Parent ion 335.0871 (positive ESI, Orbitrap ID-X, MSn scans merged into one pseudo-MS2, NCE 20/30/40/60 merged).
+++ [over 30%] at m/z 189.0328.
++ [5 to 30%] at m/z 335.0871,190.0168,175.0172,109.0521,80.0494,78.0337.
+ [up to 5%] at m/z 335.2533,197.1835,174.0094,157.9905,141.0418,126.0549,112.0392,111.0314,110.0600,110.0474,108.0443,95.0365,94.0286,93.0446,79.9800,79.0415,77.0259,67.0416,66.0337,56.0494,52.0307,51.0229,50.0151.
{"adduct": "[M+H]+", "neutral_mass": "334.0799", "formula": "C13H16F2N2O4S", "smiles": "C1(F)(F)CCC(C(=O)NS(=O)(=O)c2ccc(OC)nc2)CC1"}
